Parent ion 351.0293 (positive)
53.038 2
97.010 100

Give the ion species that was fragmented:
[M+H]+
Elemental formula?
C15H14N2O2S3
Substructures:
sulfonamide, pyridine, thiophene
Best-matching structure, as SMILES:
O=S(=O)(c1cccs1)N(Cc1ccsc1)Cc1ccccn1
Instrument:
Orbitrap ID-X
Collision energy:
NCE 60%
